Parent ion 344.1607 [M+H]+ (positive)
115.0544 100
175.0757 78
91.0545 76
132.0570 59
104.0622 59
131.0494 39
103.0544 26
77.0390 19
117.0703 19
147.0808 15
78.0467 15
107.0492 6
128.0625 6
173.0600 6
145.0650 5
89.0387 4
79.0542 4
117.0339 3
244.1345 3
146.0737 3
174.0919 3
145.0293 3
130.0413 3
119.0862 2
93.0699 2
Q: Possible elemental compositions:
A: C18H21N3O4 (+0.6 ppm), C11H27ClN5O3P (-1.7 ppm), C11H26N3O7P (+7.5 ppm), C14H31ClNO2PS (+9.5 ppm); 52 CHNOPSFCl formulas within 10 ppm
Q: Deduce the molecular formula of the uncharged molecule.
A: C18H21N3O4
Q: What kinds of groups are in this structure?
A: amide, methoxy, benzene ring, pyrazole
Q: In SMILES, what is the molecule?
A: COc1ccc(C(=O)NC2COCC2Oc2cn[nH]c2)cc1C1CC1
Q: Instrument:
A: Bruker timsTOF Pro 2
Q: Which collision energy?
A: 60 eV
Q: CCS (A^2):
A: 181.6
